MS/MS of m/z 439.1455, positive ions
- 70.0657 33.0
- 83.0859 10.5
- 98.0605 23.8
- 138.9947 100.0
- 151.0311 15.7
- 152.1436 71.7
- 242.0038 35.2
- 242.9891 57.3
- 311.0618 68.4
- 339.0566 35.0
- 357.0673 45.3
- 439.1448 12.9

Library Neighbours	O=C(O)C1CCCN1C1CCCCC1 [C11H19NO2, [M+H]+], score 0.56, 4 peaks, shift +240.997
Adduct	[M+H]+
Candidate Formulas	C21H27ClN2O4S (+0.5 ppm), C14H24ClFN8O3S (+4.0 ppm), C20H30ClF2O2PS (+4.9 ppm), C19H26F3O6P (-8.4 ppm); 258 CHNOPSFCl formulas within 10 ppm
Formula	C21H27ClN2O4S
Groups	amide, lactam, sulfone, benzene ring, aryl chloride
Smiles	O=C1C(NC(=O)C2(S(=O)(=O)c3ccc(Cl)cc3)CC2)CCCN1C1CCCCC1
Name	1-(4-chlorobenzenesulfonyl)-N-(1-cyclohexyl-2-oxopiperidin-3-yl)cyclopropane-1-carboxamide
Instrument	Bruker timsTOF Pro 2
Collision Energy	40 eV
Ccs	204.5
